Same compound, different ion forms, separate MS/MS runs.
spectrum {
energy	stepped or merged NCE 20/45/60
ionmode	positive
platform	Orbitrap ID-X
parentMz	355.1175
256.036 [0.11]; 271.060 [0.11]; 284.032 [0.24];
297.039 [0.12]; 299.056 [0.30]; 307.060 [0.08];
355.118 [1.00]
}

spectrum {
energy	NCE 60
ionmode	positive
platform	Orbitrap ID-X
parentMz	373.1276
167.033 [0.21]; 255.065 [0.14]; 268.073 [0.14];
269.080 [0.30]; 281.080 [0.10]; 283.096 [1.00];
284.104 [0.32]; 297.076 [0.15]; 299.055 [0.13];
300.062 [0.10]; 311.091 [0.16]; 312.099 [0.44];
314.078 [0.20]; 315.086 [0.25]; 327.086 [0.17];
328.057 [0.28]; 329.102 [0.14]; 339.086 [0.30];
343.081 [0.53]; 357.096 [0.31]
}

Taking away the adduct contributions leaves 372.1208 from 355.1175 as [M+H-H2O]+, 372.1203 from 373.1276 as [M+H]+.
FORMULA	C20H20O7
FRAGMENTS	from the [M+H]+ precursor, 357.096 C19H17O7+, 343.081 C18H15O7+, 312.099 C18H16O5+, 284.104 C17H16O4+, 283.096 C17H15O4+
SMILES	COc1cc(OC)c2c(=O)cc(-c3cc(OC)c(OC)c(OC)c3)oc2c1
NAME	5,7,3',4',5'-Pentamethoxyflavone
